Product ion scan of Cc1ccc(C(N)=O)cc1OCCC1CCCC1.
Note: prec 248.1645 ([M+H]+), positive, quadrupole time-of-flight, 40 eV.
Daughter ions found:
77.039 (4) | 79.055 (9) | 81.071 (14) | 91.055 (37) | 93.034 (3) | 94.042 (23) | 107.049 (18) | 109.065 (100) | 135.045 (12)
Collision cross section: 170.7
